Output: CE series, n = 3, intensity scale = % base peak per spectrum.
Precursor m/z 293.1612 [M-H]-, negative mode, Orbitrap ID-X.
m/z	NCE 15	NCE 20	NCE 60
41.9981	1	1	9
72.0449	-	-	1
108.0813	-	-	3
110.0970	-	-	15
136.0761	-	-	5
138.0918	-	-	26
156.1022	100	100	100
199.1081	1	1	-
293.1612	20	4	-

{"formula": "C14H22N4O3", "smiles": "Cc1[nH]ncc1CNC(=O)N1CCCCC1CCC(=O)O"}
